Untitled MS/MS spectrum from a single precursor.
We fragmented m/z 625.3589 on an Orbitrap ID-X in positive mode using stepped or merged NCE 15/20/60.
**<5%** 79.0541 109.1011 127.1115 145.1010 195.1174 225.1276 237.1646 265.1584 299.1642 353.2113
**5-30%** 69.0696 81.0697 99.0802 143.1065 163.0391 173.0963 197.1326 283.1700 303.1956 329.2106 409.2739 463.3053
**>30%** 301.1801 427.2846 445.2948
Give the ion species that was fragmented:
[M+H-H2O]+
Which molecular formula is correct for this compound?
C33H54O12
Q: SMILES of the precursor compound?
C(CC(C)(C)OC1OC(CO)C(O)C(O)C1O)C(O)C(C)(O)C1CCC2(O)C3=CC(=O)C4CC(O)C(O)CC4(C)C3CCC12C
